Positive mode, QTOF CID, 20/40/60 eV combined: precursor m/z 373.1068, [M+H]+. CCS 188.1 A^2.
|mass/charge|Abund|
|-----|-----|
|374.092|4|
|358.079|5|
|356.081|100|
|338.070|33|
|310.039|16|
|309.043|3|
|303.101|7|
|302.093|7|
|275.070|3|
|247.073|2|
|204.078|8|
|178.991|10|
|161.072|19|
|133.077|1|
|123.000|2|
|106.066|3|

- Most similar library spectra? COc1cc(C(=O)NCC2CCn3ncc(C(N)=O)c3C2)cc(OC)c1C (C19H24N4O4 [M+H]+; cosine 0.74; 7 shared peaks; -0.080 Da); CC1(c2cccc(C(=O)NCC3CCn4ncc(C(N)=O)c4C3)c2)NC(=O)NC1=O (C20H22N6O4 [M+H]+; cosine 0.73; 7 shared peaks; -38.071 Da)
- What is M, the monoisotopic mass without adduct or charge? 372.0989
- Formula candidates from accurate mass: C21H18F2O2S (-0.1 ppm), C18H17ClN4O3 (+1.6 ppm), C21H13FN4O2 (-7.3 ppm), C13H19F3N2O5S (+7.6 ppm), C10H18F2N6O5S (-8.7 ppm); 144 CHNOPSFCl formulas within 10 ppm
- Top-ranked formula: C18H17ClN4O3
- 2D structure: NC(=O)c1cnn2c1CC(CNC(=O)c1cc3cc(Cl)ccc3o1)CC2
- Substance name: 5-{[(5-chloro-1-benzofuran-2-yl)formamido]methyl}-4H,5H,6H,7H-pyrazolo[1,5-a]pyridine-3-carboxamide
